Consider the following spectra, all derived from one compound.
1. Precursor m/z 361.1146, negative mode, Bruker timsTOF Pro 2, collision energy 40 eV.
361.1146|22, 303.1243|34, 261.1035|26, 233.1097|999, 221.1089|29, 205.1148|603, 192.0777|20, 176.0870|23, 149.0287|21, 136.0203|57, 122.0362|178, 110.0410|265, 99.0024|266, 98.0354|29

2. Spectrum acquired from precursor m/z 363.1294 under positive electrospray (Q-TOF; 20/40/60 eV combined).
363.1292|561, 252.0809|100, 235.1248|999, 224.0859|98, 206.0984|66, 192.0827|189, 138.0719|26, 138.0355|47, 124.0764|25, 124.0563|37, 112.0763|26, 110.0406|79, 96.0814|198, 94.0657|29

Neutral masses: 362.1219 from 361.1146 as [M-H]-, 362.1221 from 363.1294 as [M+H]+.
FORMULA: C17H19FN4O2S
FRAGMENTS: from the [M-H]- precursor, 233.1097 C13H14FN2O-; 205.1148 C12H14FN2-; 136.0203 C7H3FNO-; 110.0410 C6H5FN-; 99.0024 C3H3N2S-
SMILES: O=C(CN1CCC(C(=O)Nc2ccc(F)cc2)CC1)Nc1nccs1
